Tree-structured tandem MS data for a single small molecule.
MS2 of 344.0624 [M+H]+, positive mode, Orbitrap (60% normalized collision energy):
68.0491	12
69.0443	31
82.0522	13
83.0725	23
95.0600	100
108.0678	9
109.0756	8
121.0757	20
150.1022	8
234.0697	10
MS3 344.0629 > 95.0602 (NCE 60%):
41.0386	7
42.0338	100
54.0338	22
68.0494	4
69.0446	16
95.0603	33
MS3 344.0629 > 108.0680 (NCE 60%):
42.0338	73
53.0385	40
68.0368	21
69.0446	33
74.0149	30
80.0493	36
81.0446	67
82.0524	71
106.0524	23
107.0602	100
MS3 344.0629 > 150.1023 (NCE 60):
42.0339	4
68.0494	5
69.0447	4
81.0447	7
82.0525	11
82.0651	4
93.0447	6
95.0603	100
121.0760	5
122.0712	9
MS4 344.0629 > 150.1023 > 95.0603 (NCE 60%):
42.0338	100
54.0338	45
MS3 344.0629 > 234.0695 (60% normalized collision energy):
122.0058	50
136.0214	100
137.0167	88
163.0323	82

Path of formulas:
C14H16ClFN3O2S+ -(C9H9ClFNO2S)-> C5H7N2+
C14H16ClFN3O2S+ -(C8H8ClFNO2S)-> C6H8N2+
C14H16ClFN3O2S+ -(C6H4ClFO2S)-> C8H12N3+ -(C3H5N)-> C5H7N2+
What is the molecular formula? C14H15ClFN3O2S. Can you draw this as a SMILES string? O=S(=O)(c1cc(Cl)ccc1F)N1CCCC(c2ncc[nH]2)C1.
